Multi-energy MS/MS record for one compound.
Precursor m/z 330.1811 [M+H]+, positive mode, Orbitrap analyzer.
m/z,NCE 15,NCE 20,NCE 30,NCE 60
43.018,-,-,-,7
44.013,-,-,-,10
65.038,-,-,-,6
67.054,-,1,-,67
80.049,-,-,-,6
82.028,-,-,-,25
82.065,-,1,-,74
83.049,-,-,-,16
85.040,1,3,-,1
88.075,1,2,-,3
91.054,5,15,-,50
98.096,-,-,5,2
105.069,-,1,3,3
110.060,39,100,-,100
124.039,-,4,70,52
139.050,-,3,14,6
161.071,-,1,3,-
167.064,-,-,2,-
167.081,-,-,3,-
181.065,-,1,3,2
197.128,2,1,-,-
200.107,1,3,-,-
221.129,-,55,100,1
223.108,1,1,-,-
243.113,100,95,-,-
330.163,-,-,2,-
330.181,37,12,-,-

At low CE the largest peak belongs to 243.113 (C14H15N2O2+); by high CE, 110.060 (C6H8NO+) is largest.
1. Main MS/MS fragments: 243.113 C14H15N2O2+, 221.129 C12H17N2O2+, 110.060 C6H8NO+, 91.054 C7H7+, 83.049 C5H7O+, 82.065 C5H8N+, 67.054 C5H7+, 44.013 CH2NO+
2. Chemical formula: C18H23N3O3
3. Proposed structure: O=C(NCc1ccccc1)NCC(c1ccco1)N1CCOCC1
